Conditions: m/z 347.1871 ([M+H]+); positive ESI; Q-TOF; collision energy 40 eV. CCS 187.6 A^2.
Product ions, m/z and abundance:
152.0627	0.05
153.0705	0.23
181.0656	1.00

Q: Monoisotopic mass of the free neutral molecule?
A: 346.1794
Q: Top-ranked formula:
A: C21H22N4O
Q: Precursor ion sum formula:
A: C21H23N4O+
Q: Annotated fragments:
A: 181.0656 C13H9O+, 153.0705 C12H9+, 152.0627 C12H8+
Q: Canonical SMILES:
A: Cn1ccnc1N1CCN(C(=O)c2ccc(-c3ccccc3)cc2)CC1
